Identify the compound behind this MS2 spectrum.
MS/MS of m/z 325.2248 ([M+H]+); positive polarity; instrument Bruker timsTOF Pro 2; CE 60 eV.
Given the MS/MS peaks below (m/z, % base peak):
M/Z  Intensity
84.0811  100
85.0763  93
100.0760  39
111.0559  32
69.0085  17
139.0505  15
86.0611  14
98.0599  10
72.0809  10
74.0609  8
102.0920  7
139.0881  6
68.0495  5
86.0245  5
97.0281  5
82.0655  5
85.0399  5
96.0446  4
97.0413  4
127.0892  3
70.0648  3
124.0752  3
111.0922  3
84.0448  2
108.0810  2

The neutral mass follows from [M+H]+ as 325.2248 - 1.0073 = 324.2175 Da.
Note: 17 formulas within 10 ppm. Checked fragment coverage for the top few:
C14H25FN8 -3.4 ppm, 81%
C16H28N4O3 +4.3 ppm, 99%
C21H28N2O -8.1 ppm, 93%
C9H25FN10O2 +9.0 ppm, 80%
Evidence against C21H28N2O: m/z 139.0505 is matched only by C6H7N2O2+ from C16H28N4O3.
The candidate C16H28N4O3 wins on explained fragment intensity; error +4.3 ppm, RDBE 5.
Fragment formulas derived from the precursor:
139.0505 C6H7N2O2+, loss of C10H22N2O
111.0559 C5H7N2O+, loss of C11H22N2O2
100.0760 C5H10NO+, loss of C11H19N3O2; methylene-morpholinium
86.0611 C4H8NO+, loss of C12H21N3O2
85.0763 C4H9N2+, loss of C12H20N2O3
84.0811 C5H10N+, loss of C11H19N3O3
69.0085 C2HN2O+, loss of C14H28N2O2
Solution: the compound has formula C16H28N4O3 and SMILES CCCc1noc(CCCC(=O)N2CCOC(CN(C)C)C2)n1.
